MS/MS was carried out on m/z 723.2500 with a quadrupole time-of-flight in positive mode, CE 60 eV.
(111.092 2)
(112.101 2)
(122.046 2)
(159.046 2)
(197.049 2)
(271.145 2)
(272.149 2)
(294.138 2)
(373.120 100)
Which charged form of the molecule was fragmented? [2M+Na]+. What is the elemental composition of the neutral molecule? C17H22N2O4S. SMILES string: CC1CN(C(=O)c2oc3ccccc3c2CS(C)(=O)=O)CC(C)N1.
